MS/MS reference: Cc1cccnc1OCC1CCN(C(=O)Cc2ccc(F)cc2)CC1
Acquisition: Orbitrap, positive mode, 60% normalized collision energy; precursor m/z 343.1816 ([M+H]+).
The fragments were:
tall (>30%): 98.0960 [C6H12N+] | medium (5-30%): 109.0445 [C7H6F+] / 110.0597 [C6H8NO+] | short (<5%): 44.0493 [C2H6N+]
